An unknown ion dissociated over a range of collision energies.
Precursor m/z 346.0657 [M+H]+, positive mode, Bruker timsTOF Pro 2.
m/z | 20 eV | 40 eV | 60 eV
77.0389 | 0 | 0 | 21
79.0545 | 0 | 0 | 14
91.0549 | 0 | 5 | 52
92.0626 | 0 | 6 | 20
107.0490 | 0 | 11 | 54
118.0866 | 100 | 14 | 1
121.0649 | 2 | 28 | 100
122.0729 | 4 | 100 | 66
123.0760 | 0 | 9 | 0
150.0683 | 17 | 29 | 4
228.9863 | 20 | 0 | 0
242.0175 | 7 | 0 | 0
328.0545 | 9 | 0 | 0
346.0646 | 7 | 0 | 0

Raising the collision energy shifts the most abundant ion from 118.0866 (C5H12NO2+) to 121.0649 (C8H9O+).
Major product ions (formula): 228.9863 C9H10BrO2+, 150.0683 C9H10O2+, 122.0729 C8H10O+, 121.0649 C8H9O+, 118.0866 C5H12NO2+, 107.0490 C7H7O+, 91.0549 C7H7+, 79.0545 C6H7+. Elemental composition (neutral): C14H20BrNO4. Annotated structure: CCOCC(=O)N(C)C(CO)c1cc(OC)ccc1Br.
